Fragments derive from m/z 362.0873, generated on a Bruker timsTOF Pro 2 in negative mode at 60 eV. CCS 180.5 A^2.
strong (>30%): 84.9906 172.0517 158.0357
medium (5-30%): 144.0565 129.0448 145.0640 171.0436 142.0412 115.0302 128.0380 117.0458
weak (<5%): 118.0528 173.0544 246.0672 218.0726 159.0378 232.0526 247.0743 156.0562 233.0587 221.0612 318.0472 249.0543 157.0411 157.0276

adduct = [M-H]-
formula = C16H12F3N5O2
smiles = c1(-n2cnnn2)ccc(C)c(NC(=O)c2ccc(OC(F)(F)F)cc2)c1
